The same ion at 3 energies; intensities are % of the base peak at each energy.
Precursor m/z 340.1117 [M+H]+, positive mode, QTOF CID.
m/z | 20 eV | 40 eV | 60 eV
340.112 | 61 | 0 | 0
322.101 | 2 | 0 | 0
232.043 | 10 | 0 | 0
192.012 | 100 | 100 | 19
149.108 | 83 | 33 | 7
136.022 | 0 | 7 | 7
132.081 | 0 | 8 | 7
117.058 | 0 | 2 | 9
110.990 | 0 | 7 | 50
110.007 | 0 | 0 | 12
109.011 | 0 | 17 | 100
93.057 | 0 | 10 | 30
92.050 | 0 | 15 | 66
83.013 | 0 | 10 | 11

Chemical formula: C18H17N3O2S
Structure, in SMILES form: O=C(Cc1coc(-c2cccs2)n1)N(Cc1ccccn1)C1CC1
Name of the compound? N-cyclopropyl-N-[(pyridin-2-yl)methyl]-2-[2-(thiophen-2-yl)-1,3-oxazol-4-yl]acetamide
